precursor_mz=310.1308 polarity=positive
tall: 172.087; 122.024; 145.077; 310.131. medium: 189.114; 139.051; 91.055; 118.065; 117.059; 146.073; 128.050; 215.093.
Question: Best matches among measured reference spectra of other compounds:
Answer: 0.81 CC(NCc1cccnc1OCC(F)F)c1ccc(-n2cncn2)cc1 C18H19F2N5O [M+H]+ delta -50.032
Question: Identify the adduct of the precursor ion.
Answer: [M+H]+
Question: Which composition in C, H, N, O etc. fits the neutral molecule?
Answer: C16H15N5O2
Question: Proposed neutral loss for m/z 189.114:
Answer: C6H3NO2
Question: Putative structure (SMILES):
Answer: CC(NC(=O)c1cnccc1O)c1ccc(-n2cncn2)cc1
Question: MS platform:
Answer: Bruker timsTOF Pro 2
Question: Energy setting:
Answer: 20/40/60 eV combined
Question: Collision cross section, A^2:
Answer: 186.8
